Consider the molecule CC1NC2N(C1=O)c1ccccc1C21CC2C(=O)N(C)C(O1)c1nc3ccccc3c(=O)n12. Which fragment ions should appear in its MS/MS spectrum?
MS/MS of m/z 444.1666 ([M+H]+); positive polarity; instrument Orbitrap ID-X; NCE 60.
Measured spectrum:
57.0698	36	C4H9+
147.0555	28	C8H7N2O+
169.0765	59	C11H9N2+
171.0557	100	C10H7N2O+
171.0922	59	C11H11N2+
183.0923	39	C12H11N2+
199.0508	52	C11H7N2O2+
212.0828	27	C12H10N3O+
